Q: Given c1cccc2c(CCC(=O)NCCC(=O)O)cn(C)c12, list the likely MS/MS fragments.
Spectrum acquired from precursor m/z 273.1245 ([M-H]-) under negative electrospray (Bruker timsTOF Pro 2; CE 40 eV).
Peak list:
m/z 201.1040 (76) 158.0975 (999) 156.0817 (874) 154.0662 (67) 143.0741 (70) 142.0661 (336) 130.0659 (238) 88.0395 (205)
Collision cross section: 165.4
